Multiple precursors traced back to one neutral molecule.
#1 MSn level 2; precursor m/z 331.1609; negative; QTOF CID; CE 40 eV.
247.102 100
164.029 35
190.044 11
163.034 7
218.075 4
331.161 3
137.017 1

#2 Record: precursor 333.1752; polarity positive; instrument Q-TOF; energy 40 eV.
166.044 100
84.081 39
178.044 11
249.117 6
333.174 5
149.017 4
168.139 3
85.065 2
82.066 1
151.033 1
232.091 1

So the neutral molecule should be 332.1682 from 331.1609 as [M-H]-; 332.1679 from 333.1752 as [M+H]+.
- Which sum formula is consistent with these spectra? C17H24N4OS
- What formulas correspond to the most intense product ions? from the [M+H]+ precursor, 249.117 C12H17N4S+; 178.044 C8H8N3S+; 166.044 C7H8N3S+; 149.017 C7H5N2S+; 84.081 C5H10N+
- Structure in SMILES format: Cc1csc2ncnc(NC3CCN(C(=O)CC(C)C)CC3)c12
